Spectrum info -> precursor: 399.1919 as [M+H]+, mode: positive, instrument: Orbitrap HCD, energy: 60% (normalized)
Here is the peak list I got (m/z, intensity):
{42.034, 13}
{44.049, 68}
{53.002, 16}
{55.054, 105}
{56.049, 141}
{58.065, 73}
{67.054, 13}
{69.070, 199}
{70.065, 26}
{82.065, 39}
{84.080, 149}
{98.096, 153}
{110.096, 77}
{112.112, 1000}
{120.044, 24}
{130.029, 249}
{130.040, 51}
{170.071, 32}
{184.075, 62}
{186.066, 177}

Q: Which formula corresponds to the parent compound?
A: C23H22N6O
Q: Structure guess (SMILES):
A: N#Cc1ccc(-c2nc(-c3ccc4c(c3)ncn4CCN3CCCCC3)no2)cc1
Q: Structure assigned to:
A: 4-(3-{1-[2-(PIPERIDIN-1-YL)ETHYL]-1H-1,3-BENZODIAZOL-5-YL}-1,2,4-OXADIAZOL-5-YL)BENZONITRILE
